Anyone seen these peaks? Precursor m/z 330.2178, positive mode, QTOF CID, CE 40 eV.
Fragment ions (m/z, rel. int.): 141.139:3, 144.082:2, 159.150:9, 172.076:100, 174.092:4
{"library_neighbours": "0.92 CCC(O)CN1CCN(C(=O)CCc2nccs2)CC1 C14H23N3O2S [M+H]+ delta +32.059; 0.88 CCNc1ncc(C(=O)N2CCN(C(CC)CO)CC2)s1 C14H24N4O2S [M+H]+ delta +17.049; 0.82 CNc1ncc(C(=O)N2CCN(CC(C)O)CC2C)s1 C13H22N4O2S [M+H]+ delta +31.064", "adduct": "[M+H]+", "candidate_formulas": "C10H29FN7O2P (+0.3 ppm), C19H27N3O2 (+0.6 ppm), C9H25F2N9O2 (+1.8 ppm), C14H28ClN7 (+3.2 ppm), C13H29F2N3O4 (-6.3 ppm); 19 CHNOPSFCl formulas within 10 ppm", "formula": "C19H27N3O2", "precursor_ion": "C19H28N3O2+", "fragments": "174.092 C11H12NO+; 172.076 C11H10NO+; 159.150 C8H19N2O+", "smiles": "C1CN(Cc2ccc(O)c3nc(C)ccc23)CCN1CC(O)CC"}
